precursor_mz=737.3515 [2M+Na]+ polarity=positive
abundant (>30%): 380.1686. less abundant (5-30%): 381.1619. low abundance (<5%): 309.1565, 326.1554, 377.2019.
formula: C18H23N5O3
fragments: 380.1686 C18H23N5NaO3+
instrument: Bruker timsTOF Pro 2
collision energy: stepped 20/40/60 eV
ccs: 256.2
